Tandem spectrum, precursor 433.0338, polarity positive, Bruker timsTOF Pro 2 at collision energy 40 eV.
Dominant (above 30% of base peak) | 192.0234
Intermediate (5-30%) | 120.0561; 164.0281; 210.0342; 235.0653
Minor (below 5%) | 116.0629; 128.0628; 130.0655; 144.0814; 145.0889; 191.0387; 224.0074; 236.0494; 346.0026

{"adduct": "[M+H]+", "neutral_mass": "432.0256", "formula": "C18H17BrN4O2S", "rdbe": "12", "smiles": "Cn1cc(-c2nc(C(=O)N3CCOC(c4ccc(Br)cc4)C3)cs2)cn1"}
